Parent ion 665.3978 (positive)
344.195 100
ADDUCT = [2M+Na]+
FORMULA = C17H27N3O3
INSTRUMENT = Bruker timsTOF Pro 2
COLLISION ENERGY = 60 eV
CCS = 252.6
